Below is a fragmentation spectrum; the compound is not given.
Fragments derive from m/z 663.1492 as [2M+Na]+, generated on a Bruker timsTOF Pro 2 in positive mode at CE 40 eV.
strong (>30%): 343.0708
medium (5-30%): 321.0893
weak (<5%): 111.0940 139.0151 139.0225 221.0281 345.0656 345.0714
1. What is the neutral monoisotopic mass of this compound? 320.0806
2. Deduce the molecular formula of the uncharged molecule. C13H15F3N2O2S
3. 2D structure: CCc1ccsc1C(=O)NC1CCN(CC(F)(F)F)C1=O
4. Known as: 3-ethyl-N-[2-oxo-1-(2,2,2-trifluoroethyl)pyrrolidin-3-yl]thiophene-2-carboxamide
